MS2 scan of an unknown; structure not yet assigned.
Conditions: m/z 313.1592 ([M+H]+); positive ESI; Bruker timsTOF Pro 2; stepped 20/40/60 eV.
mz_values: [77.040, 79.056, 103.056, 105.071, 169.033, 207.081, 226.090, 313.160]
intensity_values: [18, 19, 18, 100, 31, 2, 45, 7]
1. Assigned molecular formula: C15H24N2O3S
2. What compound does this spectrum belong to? 2-(N-ethyl-2,4-dimethylbenzenesulfonamido)-N-(propan-2-yl)acetamide
3. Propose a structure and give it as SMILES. CCN(CC(=O)NC(C)C)S(=O)(=O)c1ccc(C)cc1C
